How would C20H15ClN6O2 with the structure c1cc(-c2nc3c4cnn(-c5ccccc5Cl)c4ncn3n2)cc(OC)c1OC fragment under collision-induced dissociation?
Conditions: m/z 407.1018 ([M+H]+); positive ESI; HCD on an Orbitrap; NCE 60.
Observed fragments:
strong (>30%): 152.070 363.075 [C18H12ClN6O+] 391.070 [C19H12ClN6O2+]
medium (5-30%): 163.050 179.081 210.077 229.028 271.049 [C12H8ClN6+]
